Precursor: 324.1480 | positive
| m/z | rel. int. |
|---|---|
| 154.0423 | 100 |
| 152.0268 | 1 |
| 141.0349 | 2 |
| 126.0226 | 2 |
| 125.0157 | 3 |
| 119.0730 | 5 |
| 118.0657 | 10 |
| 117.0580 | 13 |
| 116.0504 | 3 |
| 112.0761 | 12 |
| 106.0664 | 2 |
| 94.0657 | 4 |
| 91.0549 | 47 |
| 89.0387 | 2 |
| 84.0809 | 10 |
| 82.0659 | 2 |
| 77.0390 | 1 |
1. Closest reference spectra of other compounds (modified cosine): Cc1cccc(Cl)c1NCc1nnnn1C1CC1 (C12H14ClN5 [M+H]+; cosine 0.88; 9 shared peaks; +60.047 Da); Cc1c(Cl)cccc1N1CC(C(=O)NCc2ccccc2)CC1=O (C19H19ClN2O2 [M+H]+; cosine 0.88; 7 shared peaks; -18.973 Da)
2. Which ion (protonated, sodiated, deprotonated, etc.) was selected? [M+H]+
3. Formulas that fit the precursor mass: C13H23ClFN3O3 (-1.5 ppm), C16H22ClN3O2 (+2.1 ppm), C9H19ClFN9O (+6.8 ppm), C17H17N5O2 (+7.7 ppm), C17H25NOS2 (+9.2 ppm); 36 CHNOPSFCl formulas within 10 ppm
4. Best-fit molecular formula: C16H22ClN3O2
5. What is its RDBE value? 7
6. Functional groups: amide; aniline nitrogen; benzene ring; piperidine; aryl chloride
7. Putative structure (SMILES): CNC(=O)C1CCN(C(=O)CNc2c(C)cccc2Cl)CC1
8. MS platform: Bruker timsTOF Pro 2
9. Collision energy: 60 eV
10. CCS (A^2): 170.8
